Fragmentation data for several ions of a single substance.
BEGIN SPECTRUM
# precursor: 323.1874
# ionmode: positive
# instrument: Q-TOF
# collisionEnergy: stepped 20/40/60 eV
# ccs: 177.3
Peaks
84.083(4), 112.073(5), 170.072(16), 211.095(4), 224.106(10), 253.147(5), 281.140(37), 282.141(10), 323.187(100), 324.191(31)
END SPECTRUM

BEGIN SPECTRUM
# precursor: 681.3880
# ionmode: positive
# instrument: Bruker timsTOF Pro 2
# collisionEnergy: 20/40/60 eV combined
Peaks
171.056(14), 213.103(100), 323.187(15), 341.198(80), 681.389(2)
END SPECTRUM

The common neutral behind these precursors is 340.1907 from 323.1874 as [M+H-H2O]+; 340.1904 from 681.3880 as [2M+H]+.
{"formula": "C19H24N4O2", "fragments": "from the [2M+H]+ precursor, 341.198 C19H25N4O2+, 323.187 C19H23N4O+, 213.103 C13H13N2O+, 171.056 C10H7N2O+", "smiles": "CC(C)n1ncc(C(=O)NCC2CCCC(=O)N2)c1-c1ccccc1"}
